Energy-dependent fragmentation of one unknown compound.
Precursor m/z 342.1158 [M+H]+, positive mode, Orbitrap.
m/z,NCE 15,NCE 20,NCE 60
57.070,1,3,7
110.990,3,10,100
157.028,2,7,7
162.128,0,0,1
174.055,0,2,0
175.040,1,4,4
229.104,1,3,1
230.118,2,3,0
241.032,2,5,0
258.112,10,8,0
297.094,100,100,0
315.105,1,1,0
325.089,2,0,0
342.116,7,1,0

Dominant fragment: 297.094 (C18H17O2S+) at low energy, 110.990 (C5H3OS+) at high energy.
FORMULA: C19H19NO3S
SMILES: CC(C)(C)c1ccc(C2NC(=O)C(O)=C2C(=O)c2cccs2)cc1
